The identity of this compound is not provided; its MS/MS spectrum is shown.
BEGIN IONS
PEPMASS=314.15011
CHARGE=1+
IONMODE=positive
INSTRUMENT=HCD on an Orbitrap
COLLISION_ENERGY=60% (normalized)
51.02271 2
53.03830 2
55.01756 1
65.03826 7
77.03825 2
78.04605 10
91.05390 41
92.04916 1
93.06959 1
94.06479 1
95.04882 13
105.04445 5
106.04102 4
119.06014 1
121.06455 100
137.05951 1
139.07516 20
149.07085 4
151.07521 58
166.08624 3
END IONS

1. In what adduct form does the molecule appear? [M+H]+
2. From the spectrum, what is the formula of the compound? C17H19N3O3
3. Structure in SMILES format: COc1ccc(CNC(=O)c2cc(C3CC3)ncn2)c(OC)c1
